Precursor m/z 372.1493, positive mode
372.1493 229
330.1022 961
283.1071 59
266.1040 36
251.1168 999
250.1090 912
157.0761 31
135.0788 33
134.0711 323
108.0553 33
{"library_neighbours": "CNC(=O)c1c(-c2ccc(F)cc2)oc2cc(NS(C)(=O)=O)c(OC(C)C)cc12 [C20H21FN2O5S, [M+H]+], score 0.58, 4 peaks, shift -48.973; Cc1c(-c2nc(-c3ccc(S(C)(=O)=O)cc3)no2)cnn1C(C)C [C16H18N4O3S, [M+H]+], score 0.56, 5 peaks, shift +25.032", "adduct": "[M+H]+", "formula": "C18H21N5O2S", "groups": "sulfone; aniline nitrogen; benzene ring; imidazole; pyrimidine", "smiles": "Cc1ncc(-c2ccnc(Nc3ccc(S(C)(=O)=O)cc3)n2)n1C(C)C", "instrument": "Orbitrap ID-X", "collision_energy": "stepped or merged NCE 20/30/60"}
